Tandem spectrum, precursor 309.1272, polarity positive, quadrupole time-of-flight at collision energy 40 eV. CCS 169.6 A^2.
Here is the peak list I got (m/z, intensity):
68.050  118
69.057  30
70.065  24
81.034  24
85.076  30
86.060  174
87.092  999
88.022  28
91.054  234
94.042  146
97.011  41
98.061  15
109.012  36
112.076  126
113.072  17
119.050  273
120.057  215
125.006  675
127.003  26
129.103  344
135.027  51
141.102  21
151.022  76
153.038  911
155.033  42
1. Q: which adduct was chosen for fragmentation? [M+H]+
2. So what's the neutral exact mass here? 308.1195
3. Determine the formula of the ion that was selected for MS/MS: C15H21N2O3S+
4. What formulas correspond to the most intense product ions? 153.038 C8H9OS+; 129.103 C6H13N2O+; 125.006 C6H5OS+; 87.092 C4H11N2+; 86.060 C4H8NO+
5. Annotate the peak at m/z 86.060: C4H8NO+
6. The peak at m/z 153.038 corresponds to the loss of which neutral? C7H12N2O2
7. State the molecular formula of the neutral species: C15H20N2O3S
8. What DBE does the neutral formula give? 7
9. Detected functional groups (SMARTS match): amide, phenol, thioether, benzene ring, piperazine
10. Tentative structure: CC(=O)N1CCN(C(=O)C(C)Sc2ccc(O)cc2)CC1
